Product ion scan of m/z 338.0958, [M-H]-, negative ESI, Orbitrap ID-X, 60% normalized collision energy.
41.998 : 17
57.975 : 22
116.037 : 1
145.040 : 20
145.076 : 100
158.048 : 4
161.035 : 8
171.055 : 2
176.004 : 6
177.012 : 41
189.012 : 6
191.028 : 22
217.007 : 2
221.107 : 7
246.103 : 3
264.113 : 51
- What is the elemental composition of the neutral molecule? C18H17N3O2S
- Peak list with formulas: 191.028 C9H7N2OS-; 177.012 C8H5N2OS-; 145.040 C8H5N2O-; 57.975 CNS-; 41.998 CNO-
- Which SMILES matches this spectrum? Cc1cccc(C)c1NC(=O)CSc1nc(=O)c2ccccc2[nH]1
